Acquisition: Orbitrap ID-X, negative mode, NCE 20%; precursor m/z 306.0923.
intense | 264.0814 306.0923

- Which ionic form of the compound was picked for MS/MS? [M-H]-
- Empirical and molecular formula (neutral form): C14H17N3O3S
- What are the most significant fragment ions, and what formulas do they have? 264.0814 C12H14N3O2S-
- Annotated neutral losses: C2H2O (ketene) to 264.0814
- Top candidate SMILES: C(=O)(OC)c1cnc(NCCCNC(C)=O)c2ccsc12
